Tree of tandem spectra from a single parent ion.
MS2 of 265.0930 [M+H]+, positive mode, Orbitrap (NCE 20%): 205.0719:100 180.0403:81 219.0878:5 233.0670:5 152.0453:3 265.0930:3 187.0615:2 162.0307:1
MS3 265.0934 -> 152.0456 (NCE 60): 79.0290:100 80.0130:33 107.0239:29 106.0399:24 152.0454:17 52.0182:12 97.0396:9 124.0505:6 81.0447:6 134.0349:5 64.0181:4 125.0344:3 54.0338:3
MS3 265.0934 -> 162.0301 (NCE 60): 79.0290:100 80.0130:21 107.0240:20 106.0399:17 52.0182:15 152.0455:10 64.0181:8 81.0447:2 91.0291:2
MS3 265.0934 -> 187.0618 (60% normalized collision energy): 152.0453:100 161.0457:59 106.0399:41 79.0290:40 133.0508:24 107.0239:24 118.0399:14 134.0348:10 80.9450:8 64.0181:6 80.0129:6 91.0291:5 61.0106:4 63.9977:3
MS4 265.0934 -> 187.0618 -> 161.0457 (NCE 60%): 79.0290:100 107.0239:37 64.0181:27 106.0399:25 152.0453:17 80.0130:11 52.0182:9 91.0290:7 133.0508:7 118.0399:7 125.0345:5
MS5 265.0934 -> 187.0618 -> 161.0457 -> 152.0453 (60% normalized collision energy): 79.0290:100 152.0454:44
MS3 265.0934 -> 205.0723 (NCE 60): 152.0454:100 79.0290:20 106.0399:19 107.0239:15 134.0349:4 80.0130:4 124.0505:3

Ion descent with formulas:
C11H13N4O4+ -(C4H9NO2)-> C7H4N3O2+
C11H13N4O4+ -(C2H6O3)-> C9H7N4O+ -(C2H2)-> C7H5N4O+
C11H13N4O4+ -(C2H4O2)-> C9H9N4O2+
Q: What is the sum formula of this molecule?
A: C11H12N4O4
Q: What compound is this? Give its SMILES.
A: c1(C(=O)NC(C)C(=O)OC)ccc2[nH]c(=O)[nH]c2n1
